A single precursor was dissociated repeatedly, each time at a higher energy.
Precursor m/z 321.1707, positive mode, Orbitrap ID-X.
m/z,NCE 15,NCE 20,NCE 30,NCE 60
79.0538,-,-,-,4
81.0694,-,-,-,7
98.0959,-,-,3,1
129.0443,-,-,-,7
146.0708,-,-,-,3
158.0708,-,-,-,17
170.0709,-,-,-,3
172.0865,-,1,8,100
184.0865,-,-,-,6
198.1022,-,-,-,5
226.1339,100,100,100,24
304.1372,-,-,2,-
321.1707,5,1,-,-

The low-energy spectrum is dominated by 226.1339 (C14H16N3+), the high-energy spectrum by 172.0865 (C10H10N3+).
Question: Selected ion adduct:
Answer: [M+H]+
Question: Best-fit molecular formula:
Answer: C19H20N4O
Question: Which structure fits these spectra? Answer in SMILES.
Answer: c1ccc2c(N3CCCC(COc4ccncc4)C3)ncnc2c1
